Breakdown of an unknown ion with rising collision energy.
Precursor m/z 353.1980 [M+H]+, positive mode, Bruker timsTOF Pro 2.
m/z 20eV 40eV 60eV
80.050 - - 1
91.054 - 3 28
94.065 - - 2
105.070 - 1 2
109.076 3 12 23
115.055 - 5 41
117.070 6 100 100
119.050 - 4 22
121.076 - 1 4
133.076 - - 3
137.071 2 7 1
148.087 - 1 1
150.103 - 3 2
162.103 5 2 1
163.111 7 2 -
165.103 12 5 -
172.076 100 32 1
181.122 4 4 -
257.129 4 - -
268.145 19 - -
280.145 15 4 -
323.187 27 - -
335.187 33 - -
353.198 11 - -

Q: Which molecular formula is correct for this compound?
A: C20H24N4O2
Q: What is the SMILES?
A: Cc1ccc(-c2cnc(CNC3CCOC3c3cn(C)nc3C)o2)cc1
